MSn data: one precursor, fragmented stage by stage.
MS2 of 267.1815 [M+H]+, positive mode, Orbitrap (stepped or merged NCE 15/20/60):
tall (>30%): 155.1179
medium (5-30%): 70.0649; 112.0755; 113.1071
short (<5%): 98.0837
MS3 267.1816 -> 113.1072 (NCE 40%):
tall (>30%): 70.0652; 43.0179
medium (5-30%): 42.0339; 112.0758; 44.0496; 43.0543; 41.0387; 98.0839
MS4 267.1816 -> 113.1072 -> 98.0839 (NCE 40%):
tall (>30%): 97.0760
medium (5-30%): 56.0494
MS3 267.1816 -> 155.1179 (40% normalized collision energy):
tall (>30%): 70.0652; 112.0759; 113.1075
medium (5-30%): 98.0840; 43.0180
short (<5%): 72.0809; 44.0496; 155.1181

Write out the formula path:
C13H23N4O2+ -(C7H10N2O2)-> C6H13N2+ -(CH3)-> C5H10N2+
C13H23N4O2+ -(C5H8N2O)-> C8H15N2O+
Chemical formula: C13H22N4O2
Annotation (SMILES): C(C)(c1nc(C(C)C)no1)N1CCN(C(C)=O)CC1
